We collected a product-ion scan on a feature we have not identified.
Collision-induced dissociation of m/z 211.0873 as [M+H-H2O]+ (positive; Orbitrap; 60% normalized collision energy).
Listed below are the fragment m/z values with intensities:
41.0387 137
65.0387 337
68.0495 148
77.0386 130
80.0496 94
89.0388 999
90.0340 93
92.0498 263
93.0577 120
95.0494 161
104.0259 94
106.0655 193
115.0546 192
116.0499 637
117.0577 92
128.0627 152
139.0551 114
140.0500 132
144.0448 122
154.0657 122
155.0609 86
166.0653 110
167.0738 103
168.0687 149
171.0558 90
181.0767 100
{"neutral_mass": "228.0899", "precursor_ion": "C13H11N2O+", "fragments": "168.0687 C11H8N2+, 95.0494 C6H7O+, 92.0498 C6H6N+, 89.0388 C7H5+, 41.0387 C3H5+", "formula": "C13H12N2O2", "rdbe": "9", "groups": "carboxylic acid; benzene ring; pyrazole", "smiles": "O=C(O)c1ccccc1-n1ccc(C2CC2)n1"}
